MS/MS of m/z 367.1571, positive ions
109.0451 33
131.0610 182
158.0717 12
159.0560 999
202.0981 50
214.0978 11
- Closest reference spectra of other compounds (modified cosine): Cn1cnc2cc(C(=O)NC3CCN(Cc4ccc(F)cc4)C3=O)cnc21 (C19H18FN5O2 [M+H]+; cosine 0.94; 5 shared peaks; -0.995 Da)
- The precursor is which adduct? [M+H]+
- What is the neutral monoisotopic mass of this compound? 366.1492
- From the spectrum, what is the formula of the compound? C20H19FN4O2
- Give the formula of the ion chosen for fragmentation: C20H20FN4O2+
- Diagnostic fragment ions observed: 109.0451 = fluorobenzyl
- SMILES: Cn1cnc2cc(C(=O)NC3CCN(Cc4ccc(F)cc4)C3=O)ccc21
- Instrument: Bruker timsTOF Pro 2
- Collision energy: 40 eV
- Collision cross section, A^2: 192.6
